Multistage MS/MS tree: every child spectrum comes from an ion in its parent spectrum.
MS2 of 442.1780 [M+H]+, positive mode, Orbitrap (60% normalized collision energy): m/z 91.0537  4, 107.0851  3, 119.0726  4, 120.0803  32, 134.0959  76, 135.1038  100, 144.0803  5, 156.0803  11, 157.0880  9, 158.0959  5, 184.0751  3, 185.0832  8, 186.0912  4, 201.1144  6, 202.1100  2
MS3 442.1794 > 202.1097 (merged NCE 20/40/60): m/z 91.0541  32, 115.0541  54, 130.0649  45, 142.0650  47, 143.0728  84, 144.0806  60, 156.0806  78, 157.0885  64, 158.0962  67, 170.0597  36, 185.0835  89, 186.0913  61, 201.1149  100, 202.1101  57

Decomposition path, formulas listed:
C23H28N3O4S+ -(C11H14NO3S)-> C12H14N2O+
1. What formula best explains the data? C23H27N3O4S
2. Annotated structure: CCc1noc(NC(C)=O)c1-c1ccc(C)c(S(=O)(=O)Nc2c(C)cc(C)cc2C)c1
3. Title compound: N-(3-ETHYL-4-{4-METHYL-3-[(2,4,6-TRIMETHYLPHENYL)SULFAMOYL]PHENYL}-1,2-OXAZOL-5-YL)ACETAMIDE
